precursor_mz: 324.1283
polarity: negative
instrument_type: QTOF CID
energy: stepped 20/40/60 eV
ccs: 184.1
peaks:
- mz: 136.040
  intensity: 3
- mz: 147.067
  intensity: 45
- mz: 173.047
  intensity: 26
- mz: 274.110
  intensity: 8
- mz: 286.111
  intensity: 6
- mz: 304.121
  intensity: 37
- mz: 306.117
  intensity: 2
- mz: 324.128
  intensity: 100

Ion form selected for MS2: [M-H]-. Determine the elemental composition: C14H17F2N5O2. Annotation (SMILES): Cc1nc2ccc(NC(=O)N3CCC(F)(F)C(CO)C3)cn2n1.
